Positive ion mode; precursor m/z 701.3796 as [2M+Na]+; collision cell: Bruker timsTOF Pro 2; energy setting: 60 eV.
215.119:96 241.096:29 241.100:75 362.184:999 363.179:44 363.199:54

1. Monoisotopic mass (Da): 339.1947
2. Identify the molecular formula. C20H25N3O2
3. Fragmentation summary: 362.184 C20H25N3NaO2+
4. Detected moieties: amide; urea; benzene ring
5. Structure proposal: c1cc(C)ccc1CNC(=O)NCC(=O)NCCCc1ccccc1
